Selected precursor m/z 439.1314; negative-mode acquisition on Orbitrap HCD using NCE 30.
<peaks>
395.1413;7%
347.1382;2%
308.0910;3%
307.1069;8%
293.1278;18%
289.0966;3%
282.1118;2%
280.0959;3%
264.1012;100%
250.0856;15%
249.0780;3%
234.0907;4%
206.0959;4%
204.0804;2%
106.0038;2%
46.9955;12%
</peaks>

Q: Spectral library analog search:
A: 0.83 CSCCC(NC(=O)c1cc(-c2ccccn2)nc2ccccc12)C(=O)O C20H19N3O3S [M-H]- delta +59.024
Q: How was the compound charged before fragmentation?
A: [M-H]-
Q: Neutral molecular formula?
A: C23H24N2O5S
Q: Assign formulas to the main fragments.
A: 307.1069 C18H15N2O3-; 293.1278 C18H17N2O2-; 264.1012 C17H14NO2-; 250.0856 C16H12NO2-; 46.9955 CH3S-
Q: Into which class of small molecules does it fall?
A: Organoheterocyclic compounds > Quinolines and derivatives > Phenylquinolines
Q: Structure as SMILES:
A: COc1ccc(-c2cc(C(=O)NC(CCSC)C(=O)O)c3ccccc3n2)cc1OC
